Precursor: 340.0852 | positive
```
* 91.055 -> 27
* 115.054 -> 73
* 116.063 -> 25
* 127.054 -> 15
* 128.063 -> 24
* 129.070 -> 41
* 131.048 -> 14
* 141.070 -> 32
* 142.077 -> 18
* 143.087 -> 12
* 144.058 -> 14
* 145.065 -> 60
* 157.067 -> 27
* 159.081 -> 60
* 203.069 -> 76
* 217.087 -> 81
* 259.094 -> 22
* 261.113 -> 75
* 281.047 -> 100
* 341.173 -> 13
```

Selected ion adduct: [M+H]+. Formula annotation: C15H17NO6S. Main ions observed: 131.048 C9H7O+; 91.055 C7H7+. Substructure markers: 91.055 = benzyl/tropylium. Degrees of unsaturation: 8. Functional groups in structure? carboxylic acid; sulfonamide; benzene ring; furan. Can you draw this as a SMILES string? Cc1cc(S(=O)(=O)NCc2cccc(OCC(=O)O)c2)c(C)o1. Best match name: 2-{3-[(2,5-dimethylfuran-3-sulfonamido)methyl]phenoxy}acetic acid. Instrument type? Bruker timsTOF Pro 2. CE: 20/40/60 eV combined. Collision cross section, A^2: 240.9.
